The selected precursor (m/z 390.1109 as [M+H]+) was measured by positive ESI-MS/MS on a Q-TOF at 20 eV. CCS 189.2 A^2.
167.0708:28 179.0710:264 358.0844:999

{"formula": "C20H20ClNO5", "rdbe": "11", "smiles": "COC(=O)c1cc(CNC(=O)C2COc3ccc(Cl)cc3C2)ccc1OC"}
